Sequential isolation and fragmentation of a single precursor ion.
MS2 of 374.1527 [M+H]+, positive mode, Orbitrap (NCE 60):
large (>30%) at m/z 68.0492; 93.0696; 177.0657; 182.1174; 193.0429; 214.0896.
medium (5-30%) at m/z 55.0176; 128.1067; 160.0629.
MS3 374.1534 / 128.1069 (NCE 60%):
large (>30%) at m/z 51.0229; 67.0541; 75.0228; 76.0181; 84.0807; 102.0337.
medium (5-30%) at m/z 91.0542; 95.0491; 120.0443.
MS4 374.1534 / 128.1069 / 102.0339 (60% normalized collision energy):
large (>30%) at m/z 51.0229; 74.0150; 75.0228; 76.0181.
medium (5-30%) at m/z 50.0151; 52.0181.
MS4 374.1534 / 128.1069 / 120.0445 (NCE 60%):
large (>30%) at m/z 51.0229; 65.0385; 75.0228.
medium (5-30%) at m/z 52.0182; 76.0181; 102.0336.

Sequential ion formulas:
C19H24N3O3S+, minus C12H10N2O2S gives C7H14NO+, minus H10O gives C7H4N+
Which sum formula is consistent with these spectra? C19H23N3O3S. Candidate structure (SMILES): O=C(CCSCc1nc(=O)c2ccccc2[nH]1)N1C2CCC1CC(O)C2.
